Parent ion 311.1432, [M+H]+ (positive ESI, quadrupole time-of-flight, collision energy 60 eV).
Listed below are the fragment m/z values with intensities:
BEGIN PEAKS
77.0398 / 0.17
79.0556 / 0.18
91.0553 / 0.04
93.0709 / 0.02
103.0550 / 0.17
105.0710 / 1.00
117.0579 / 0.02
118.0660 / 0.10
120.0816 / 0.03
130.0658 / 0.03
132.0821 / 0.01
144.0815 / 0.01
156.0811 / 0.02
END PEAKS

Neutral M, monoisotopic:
310.1351
What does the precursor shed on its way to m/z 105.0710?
C7H14N2O3S
Notable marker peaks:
91.0553 = benzyl/tropylium, 77.0398 = phenyl
Formula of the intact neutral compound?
C15H22N2O3S
Degree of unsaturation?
6
Proposed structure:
CCCS(=O)(=O)NCc1ccccc1CN1CCCC1=O
